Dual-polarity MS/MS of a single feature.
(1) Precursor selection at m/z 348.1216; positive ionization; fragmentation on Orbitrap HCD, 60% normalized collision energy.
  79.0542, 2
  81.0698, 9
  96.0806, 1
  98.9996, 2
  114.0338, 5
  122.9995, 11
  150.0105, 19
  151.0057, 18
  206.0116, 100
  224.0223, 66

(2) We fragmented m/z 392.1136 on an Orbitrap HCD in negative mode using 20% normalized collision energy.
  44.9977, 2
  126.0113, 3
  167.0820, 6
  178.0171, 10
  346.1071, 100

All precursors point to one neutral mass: 347.1143 from 348.1216 as [M+H]+, 347.1154 from 392.1136 as [M+HCOO]-.
Write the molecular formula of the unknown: C16H18ClN5O2
Main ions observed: from the [M+H]+ precursor, 206.0116 C9H5ClN3O+; 81.0698 C6H9+
Assigned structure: NC(=O)C1(NC(=O)c2cnn(-c3ccc(Cl)cc3)n2)CCCCC1
